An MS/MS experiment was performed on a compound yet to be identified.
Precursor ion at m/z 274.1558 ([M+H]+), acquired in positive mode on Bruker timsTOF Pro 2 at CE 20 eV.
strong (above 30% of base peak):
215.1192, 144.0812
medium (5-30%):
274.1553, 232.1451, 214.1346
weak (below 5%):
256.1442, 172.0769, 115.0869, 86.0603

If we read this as [M+H]+, the neutral should be 274.1558 - 1.0073 = 273.1485 Da.
Candidates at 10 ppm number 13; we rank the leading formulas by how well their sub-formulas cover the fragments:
C15H19N3O2 +2.9 ppm, 100%
C8H16FN9O +8.6 ppm, 100%
C12H20FN3O3 -1.3 ppm, 49%
C13H24NO3P -3.1 ppm, 47%
C14H24ClNO2 -3.8 ppm, 47%
Parsimony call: C15H19N3O2 (+2.9 ppm, RDBE 8) beats C8H16FN9O, which covers the fragments equally but needs more heteroatom kinds.
So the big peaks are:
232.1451 C13H18N3O+, loss of ketene (C2H2O)
215.1192 C13H15N2O+, loss of C2H5NO
214.1346 C13H16N3+, loss of C2H4O2
144.0812 C10H10N+, loss of C5H10N2O2
Fragment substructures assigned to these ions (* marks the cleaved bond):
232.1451 *NCCNC(=O)Cn1cc(C)c2ccccc21
215.1192 *CCNC(=O)Cn1cc(C)c2ccccc21
144.0812 *Cn1cc(C)c2ccccc21
Candidate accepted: CC(=O)NCCNC(=O)Cn1cc(C)c2ccccc21, C15H19N3O2.
